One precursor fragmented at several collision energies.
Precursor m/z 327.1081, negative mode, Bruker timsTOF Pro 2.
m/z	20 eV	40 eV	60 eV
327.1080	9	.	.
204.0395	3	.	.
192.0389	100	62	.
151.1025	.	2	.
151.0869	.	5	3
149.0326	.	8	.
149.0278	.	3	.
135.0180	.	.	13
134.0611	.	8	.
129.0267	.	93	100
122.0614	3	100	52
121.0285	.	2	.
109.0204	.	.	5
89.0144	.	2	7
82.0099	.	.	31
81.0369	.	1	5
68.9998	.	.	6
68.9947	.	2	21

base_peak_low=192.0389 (C6H5F3N3O-); base_peak_high=129.0267 (C5H3F2N2-)
Question: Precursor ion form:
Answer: [M-H]-
Question: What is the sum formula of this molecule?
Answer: C14H15F3N4O2
Question: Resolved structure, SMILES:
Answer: Cc1cc(C)c(CNC(=O)Cn2ccc(C(F)(F)F)n2)c(=O)[nH]1
Question: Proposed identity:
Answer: N-[(4,6-dimethyl-2-oxo-1,2-dihydropyridin-3-yl)methyl]-2-[3-(trifluoromethyl)-1H-pyrazol-1-yl]acetamide
